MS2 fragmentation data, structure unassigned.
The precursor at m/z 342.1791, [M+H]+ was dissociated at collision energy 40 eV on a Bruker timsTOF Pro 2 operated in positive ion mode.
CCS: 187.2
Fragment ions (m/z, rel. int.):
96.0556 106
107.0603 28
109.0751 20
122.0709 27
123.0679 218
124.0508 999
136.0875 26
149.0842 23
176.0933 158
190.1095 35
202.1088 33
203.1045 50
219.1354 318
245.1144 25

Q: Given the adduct [M+H]+, what is the neutral mass? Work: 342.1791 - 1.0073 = 341.1718 Da.
Taking C15H19N9O from the 41 candidates at 10 ppm (+1.7 ppm error, RDBE 11).
What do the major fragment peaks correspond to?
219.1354 C10H15N6+, loss of C5H5N3O
176.0933 C8H10N5+, loss of C7H10N4O
124.0508 C5H6N3O+, loss of C10H14N6
123.0679 C5H7N4+, loss of C10H13N5O
96.0556 C4H6N3+, loss of C11H14N6O
Give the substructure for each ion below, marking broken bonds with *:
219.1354 *N1CCN(c2cncc3nc(C)nn23)CC1
124.0508 *C(=O)Nc1ccn(C)n1
96.0556 *Nc1ccn(C)n1
Output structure Cc1nc2cncc(N3CCN(C(=O)Nc4ccn(C)n4)CC3)n2n1, formula C15H19N9O.
